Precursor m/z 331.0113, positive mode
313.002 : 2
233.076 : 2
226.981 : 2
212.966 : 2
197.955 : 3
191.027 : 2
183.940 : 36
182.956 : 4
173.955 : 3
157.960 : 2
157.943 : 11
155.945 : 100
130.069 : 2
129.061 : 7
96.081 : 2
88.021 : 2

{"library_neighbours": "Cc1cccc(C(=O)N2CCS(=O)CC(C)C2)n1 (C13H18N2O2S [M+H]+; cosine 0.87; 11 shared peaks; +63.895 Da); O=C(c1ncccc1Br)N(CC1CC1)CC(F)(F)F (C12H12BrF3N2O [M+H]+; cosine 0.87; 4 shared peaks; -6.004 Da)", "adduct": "[M+H]+", "formula": "C12H15BrN2O2S", "smiles": "CC1CN(C(=O)c2ncccc2Br)CCS(=O)C1", "instrument": "Bruker timsTOF Pro 2", "collision_energy": "40 eV", "ccs": "158.1"}
